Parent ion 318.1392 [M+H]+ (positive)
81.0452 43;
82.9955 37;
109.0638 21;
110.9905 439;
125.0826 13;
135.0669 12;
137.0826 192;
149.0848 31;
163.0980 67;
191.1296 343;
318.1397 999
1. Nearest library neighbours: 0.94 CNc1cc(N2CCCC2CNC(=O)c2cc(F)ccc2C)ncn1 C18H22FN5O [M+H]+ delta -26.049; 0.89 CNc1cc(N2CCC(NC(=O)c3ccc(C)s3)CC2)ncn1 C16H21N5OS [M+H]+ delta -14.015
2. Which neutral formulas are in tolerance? C13H24N3O2PS (-2.4 ppm), C15H19N5OS (+2.8 ppm), C7H15F4N9O (-5.2 ppm), C9H22Cl2FN7 (+6.8 ppm); 39 CHNOPSFCl formulas within 10 ppm
3. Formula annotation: C15H19N5OS
4. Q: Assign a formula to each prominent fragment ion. 191.1296 C10H15N4+, 163.0980 C8H11N4+, 137.0826 C6H9N4+, 110.9905 C5H3OS+, 82.9955 C4H3S+, 81.0452 C4H5N2+
5. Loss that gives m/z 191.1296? C5H5NOS
6. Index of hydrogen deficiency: 9
7. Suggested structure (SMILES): CNc1cc(N2CCCC2CNC(=O)c2ccsc2)ncn1
8. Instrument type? Bruker timsTOF Pro 2
9. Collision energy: stepped 20/40/60 eV
10. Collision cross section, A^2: 176.3
